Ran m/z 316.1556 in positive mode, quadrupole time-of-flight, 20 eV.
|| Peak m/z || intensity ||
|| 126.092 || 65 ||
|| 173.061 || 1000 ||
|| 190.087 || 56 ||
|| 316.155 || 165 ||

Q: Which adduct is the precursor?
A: [M+H]+
Q: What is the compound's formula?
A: C18H21NO4
Q: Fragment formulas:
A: 190.087 C11H12NO2+; 173.061 C11H9O2+; 126.092 C7H12NO+
Q: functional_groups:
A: carboxylic acid; amide; benzene ring; furan
Q: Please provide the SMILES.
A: C(=O)(NC1CCC(C(=O)O)CC1)c1coc2ccc(CC)cc12
